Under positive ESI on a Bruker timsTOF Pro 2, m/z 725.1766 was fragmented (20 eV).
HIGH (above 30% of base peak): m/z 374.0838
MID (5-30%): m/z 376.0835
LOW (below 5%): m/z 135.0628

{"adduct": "[2M+Na]+", "formula": "C17H18FNO4S", "smiles": "COc1cc(OC)cc(S(=O)(=O)NC2CCc3cc(F)ccc32)c1", "name": "N-(5-fluoro-2,3-dihydro-1H-inden-1-yl)-3,5-dimethoxybenzene-1-sulfonamide"}
